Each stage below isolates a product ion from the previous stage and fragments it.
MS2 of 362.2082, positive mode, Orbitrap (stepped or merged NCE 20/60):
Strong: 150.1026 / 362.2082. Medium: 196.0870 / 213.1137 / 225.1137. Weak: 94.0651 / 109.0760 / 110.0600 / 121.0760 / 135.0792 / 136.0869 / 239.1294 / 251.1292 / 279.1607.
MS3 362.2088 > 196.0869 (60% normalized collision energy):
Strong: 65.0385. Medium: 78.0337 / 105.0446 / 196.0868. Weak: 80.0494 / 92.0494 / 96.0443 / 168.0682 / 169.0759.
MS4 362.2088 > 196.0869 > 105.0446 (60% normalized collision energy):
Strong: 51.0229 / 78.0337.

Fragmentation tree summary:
C20H24N7+ -(C8H14N4)-> C12H10N3+ -(C6H5N)-> C6H5N2+
Ionized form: [M+H]+. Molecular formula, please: C20H23N7. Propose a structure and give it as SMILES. Cc1nc(C2CCCN(c3nc(-c4cccnc4)nc4c3CCC4)C2)n[nH]1.
